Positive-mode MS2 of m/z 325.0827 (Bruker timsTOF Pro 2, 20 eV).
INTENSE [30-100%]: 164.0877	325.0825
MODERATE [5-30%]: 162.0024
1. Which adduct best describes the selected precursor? [M+H]+
2. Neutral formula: C15H14F2N2O2S
3. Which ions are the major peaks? 162.0024 C5H5FNO2S+
4. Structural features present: sulfonamide; benzene ring; pyridine; pyrrolidine; aryl fluoride
5. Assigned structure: O=S(=O)(c1cncc(F)c1)N1CCCC1c1cccc(F)c1
